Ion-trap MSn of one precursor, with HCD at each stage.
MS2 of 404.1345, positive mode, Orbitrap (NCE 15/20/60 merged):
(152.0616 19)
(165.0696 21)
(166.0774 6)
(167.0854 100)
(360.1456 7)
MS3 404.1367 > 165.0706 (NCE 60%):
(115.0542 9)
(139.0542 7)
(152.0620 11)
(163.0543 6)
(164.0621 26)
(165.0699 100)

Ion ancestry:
C21H18N5O4+ -(C8H9N5O4)-> C13H9+
Which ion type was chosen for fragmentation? [M+H]+. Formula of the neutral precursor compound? C21H17N5O4. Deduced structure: O=C(O)Cn1cnc2c(NC(=O)OC(c3ccccc3)c3ccccc3)ncnc21.
